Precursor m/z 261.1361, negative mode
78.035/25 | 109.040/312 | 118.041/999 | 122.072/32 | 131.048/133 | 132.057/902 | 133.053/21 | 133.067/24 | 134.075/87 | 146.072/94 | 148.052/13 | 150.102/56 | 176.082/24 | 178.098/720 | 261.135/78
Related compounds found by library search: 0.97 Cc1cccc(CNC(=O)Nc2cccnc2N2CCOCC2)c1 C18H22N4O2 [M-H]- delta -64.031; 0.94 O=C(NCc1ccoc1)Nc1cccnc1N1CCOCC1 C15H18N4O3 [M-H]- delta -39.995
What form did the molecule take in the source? [M-H]-
Formulas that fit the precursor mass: C13H18N4O2 (+1.5 ppm), C10H19FN4O3 (-2.8 ppm), C8H19ClN8 (+4.8 ppm); 8 CHNOPSFCl formulas within 10 ppm
Molecular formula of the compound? C13H18N4O2
Which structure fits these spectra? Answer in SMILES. O=C(Nc1cccnc1N1CCOCC1)NC1CC1
Instrument: Bruker timsTOF Pro 2
Energy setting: 20/40/60 eV combined
CCS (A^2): 162.9
